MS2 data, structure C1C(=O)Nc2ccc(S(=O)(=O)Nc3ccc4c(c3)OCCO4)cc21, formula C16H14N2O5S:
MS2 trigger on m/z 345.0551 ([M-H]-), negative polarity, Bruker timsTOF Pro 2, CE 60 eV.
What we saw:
30-100%: [131.0383,132.0455]
5-30%: [94.0304,144.0458,147.0338,156.0453,158.0621,172.0410,183.0560,196.0070,289.0279]
0-5%: [146.0254,170.0603,197.0703,198.0547,225.0660]
CCS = 182.0
